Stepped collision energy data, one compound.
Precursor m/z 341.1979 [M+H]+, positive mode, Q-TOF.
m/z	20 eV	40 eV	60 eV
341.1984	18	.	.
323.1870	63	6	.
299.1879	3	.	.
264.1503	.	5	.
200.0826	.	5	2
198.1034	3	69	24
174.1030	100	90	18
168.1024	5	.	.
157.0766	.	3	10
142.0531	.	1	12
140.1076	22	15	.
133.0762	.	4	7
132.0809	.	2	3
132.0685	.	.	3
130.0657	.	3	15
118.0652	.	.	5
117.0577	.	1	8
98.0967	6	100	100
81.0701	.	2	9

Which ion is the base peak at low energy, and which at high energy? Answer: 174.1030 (C10H12N3+) and 98.0967 (C6H12N+), respectively.
Which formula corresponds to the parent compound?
C19H24N4O2
Compound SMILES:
CC(=O)NC1(C(=O)Nc2cc(C)n(-c3ccccc3)n2)CCCCC1
